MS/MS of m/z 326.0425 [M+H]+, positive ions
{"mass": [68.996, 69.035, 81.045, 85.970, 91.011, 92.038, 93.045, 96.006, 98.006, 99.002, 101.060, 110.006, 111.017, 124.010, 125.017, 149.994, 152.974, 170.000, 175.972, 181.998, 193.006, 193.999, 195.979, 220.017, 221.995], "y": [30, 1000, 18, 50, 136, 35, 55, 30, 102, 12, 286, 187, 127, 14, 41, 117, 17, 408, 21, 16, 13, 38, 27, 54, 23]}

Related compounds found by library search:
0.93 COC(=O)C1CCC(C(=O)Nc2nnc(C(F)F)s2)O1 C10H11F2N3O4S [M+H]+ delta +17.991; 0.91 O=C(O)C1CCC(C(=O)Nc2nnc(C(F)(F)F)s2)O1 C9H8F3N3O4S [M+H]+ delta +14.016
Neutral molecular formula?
C10H10F3N3O4S
Functional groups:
ester, amide, methoxy, trifluoromethyl
What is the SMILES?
COC(=O)C1CCC(C(=O)Nc2nnc(C(F)(F)F)s2)O1
Which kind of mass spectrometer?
Bruker timsTOF Pro 2
Collision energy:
60 eV
Collision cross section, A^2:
161.7
